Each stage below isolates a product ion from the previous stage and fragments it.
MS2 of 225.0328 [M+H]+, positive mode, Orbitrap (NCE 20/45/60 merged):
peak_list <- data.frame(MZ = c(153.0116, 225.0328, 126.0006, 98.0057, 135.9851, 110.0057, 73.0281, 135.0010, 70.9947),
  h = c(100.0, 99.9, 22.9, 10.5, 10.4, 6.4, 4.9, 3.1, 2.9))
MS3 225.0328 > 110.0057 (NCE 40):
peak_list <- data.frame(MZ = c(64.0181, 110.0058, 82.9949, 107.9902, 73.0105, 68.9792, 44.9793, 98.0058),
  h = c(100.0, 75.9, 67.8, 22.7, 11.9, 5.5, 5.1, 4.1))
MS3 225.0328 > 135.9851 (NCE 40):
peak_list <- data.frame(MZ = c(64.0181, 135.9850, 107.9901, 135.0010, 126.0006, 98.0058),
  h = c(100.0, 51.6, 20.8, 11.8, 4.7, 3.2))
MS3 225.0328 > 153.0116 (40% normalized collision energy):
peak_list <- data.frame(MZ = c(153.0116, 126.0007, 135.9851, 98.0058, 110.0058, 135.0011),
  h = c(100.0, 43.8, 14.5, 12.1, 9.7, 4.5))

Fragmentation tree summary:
C9H9N2O3S+ -(C3H7NO2)-> C6H2NOS+
C9H9N2O3S+ -(C3H4O2)-> C6H5N2OS+
1. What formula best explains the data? C9H8N2O3S
2. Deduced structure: n1(CCC(=O)O)cnc2ccsc2c1=O
